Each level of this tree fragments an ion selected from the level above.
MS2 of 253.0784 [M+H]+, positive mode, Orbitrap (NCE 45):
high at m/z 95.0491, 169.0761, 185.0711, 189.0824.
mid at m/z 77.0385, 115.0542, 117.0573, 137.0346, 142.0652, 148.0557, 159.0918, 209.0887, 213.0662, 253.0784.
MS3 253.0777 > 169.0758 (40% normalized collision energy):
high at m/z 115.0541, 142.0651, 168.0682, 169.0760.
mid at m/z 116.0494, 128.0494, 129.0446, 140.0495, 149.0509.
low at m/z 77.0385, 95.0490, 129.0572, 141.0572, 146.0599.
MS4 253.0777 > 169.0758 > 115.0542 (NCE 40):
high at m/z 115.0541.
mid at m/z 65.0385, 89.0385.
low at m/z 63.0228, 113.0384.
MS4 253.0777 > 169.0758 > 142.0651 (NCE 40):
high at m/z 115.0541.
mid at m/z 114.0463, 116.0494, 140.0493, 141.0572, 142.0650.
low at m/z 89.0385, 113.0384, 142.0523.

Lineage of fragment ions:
C12H11F2N2O2+ -(CH2F2O2)-> C11H9N2+ -(C2H2N2)-> C9H7+
C12H11F2N2O2+ -(CH2F2O2)-> C11H9N2+ -(CHN)-> C10H8N+
formula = C12H10F2N2O2
smiles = Cc1nn(-c2ccccc2)c(C(F)F)c1C(=O)O
